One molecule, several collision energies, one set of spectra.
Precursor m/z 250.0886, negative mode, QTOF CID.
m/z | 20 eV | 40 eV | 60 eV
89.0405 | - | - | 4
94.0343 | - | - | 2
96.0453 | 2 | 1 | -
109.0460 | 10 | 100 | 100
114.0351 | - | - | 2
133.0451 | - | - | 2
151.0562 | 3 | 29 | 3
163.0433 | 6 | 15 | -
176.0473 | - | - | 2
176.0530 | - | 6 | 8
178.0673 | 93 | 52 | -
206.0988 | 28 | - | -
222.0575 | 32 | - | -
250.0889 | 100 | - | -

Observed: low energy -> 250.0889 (C13H13FNO3-) base peak; high energy -> 109.0460 (C7H6F-) base peak.
adduct	[M-H]-
fragments	222.0575 C11H9FNO3-, 206.0988 C12H13FNO-, 178.0673 C10H9FNO-, 109.0460 C7H6F-
formula	C13H14FNO3
smiles	c1cc(C(=O)NC2(C(=O)O)CCC2)cc(C)c1F
